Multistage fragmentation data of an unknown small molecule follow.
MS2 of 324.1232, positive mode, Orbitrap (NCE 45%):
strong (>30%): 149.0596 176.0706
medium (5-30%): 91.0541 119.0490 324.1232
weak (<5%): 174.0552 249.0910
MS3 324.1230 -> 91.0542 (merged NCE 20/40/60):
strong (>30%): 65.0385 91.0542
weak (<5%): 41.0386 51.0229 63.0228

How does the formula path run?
C19H18NO4+ -(C12H11NO4)-> C7H7+
1. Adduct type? [M+H]+
2. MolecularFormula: C19H17NO4
3. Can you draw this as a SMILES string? c12cc3c(cc1CCN1Cc4c(ccc5c4OCO5)CC21)OCO3
4. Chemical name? (S)-Stylopine
